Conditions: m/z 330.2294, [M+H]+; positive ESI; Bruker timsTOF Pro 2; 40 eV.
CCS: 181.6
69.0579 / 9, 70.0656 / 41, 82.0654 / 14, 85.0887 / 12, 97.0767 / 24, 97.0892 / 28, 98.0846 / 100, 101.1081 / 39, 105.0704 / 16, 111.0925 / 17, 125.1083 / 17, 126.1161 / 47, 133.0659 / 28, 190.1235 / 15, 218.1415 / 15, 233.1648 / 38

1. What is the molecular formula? C18H27N5O
2. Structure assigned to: 1-[(4,5-dimethyl-4H-1,2,4-triazol-3-yl)methyl]-4-[2-(3-methylphenoxy)ethyl]piperazine
3. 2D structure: Cc1cccc(OCCN2CCN(Cc3nnc(C)n3C)CC2)c1
